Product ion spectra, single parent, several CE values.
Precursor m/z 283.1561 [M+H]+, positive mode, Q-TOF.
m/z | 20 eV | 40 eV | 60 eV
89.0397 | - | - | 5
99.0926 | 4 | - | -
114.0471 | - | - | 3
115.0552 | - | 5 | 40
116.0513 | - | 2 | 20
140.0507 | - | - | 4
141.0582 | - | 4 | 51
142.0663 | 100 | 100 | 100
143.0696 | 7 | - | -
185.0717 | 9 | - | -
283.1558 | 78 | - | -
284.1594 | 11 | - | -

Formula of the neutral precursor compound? C16H18N4O. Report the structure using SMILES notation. c1(NCc2cccc3cccnc23)nnc(CCCC)o1. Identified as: 5-butyl-N-[(quinolin-8-yl)methyl]-1,3,4-oxadiazol-2-amine.
